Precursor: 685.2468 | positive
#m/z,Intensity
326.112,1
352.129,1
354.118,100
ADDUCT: [2M+Na]+
NEUTRAL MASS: 331.1281
FORMULA: C15H17N5O4
INSTRUMENT: Bruker timsTOF Pro 2
COLLISION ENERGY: 40 eV
CCS: 257.2
